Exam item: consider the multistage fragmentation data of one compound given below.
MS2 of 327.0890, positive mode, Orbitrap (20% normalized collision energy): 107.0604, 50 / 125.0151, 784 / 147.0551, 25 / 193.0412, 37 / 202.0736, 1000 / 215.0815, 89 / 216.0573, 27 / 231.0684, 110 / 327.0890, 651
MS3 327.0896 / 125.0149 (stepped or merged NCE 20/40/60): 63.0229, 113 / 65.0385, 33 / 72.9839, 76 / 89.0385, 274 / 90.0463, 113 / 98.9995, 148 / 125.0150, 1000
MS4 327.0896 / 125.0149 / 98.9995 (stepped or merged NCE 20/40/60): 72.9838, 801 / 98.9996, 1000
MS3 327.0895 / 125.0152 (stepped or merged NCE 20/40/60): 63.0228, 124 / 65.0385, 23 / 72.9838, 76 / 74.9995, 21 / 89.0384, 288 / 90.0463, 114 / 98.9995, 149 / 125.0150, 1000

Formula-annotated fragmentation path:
C18H16ClN2O2+, minus C11H10N2O2 gives C7H6Cl+, minus C2H2 gives C5H4Cl+
- Ion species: [M+H]+
- Formula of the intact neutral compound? C18H15ClN2O2
- Translate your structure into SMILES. C(Nc1ccc(NC(=O)c2ccco2)cc1)c1ccc(Cl)cc1
